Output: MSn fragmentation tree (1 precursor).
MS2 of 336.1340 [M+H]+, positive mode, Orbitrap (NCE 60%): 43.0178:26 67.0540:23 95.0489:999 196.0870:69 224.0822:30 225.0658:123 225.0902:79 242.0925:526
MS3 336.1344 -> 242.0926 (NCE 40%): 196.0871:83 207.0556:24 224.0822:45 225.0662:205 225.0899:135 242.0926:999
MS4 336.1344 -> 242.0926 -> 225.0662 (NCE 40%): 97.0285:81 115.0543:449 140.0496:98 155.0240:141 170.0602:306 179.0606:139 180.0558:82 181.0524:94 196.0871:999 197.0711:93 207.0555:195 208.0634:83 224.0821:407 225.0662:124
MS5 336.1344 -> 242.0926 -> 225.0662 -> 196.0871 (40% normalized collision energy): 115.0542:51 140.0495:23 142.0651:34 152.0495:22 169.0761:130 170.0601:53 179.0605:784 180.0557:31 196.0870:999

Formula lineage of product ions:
C19H18N3O3+ -(C6H6O)-> C13H12N3O2+ -(H3N)-> C13H9N2O2+
What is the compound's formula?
C19H17N3O3
Assign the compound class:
Diazanaphthalenes / Benzodiazines
Give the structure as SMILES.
Cc1ccc(CNc2ncnc3ccc(-c4ccc(CO)o4)cc23)o1
